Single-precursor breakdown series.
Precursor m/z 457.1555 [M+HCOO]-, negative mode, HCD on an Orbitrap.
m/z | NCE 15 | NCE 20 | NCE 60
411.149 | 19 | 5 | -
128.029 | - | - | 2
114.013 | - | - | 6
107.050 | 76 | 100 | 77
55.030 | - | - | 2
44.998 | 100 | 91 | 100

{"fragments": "411.149 C21H23N4O3S-; 107.050 C7H7O-", "formula": "C21H24N4O3S", "smiles": "COc1ccc(CNC(=O)CSc2nnc(COc3ccccc3C)n2C)cc1"}
